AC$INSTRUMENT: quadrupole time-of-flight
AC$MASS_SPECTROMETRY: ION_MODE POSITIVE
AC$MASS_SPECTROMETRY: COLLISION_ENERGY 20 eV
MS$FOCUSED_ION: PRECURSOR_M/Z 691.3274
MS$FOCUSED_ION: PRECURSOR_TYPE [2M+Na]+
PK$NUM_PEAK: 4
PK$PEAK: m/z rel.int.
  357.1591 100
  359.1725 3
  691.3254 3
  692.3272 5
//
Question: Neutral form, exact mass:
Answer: 334.1693
Question: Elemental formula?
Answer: C18H23FN2O3
